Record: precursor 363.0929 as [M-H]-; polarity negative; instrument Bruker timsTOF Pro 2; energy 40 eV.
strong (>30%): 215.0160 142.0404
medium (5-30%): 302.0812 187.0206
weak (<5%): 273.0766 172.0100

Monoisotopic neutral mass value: 364.0994
Which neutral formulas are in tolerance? C19H16N4O2S (+2.1 ppm), C14H24Cl2F2O4 (-4.9 ppm), C12H16F3N6O2P (-6.2 ppm); 132 CHNOPSFCl formulas within 10 ppm
State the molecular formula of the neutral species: C19H16N4O2S
Which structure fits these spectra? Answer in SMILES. O=c1nc2c3ccccc3nc(CSCCO)n2nc1-c1ccccc1
